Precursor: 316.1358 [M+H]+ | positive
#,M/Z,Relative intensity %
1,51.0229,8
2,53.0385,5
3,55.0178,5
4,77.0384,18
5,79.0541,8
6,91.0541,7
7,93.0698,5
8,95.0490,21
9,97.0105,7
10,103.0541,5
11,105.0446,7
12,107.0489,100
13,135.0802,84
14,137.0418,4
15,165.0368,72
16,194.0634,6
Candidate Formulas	C12H24Cl2FN3O (+1.5 ppm), C10H17N7O5 (-1.9 ppm), C18H21NO2S (-2.5 ppm), C9H23FN5O2PS (-2.8 ppm), C9H20F2N5O3P (+4.3 ppm); 20 CHNOPSFCl formulas within 5 ppm
Formula	C18H21NO2S
Smiles	CCOc1ccc(CNC(=O)c2cc3c(s2)CCCC3)cc1
Instrument	Orbitrap ID-X, MSn scans merged into one pseudo-MS2
Collision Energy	NCE 15/20/40/60 merged
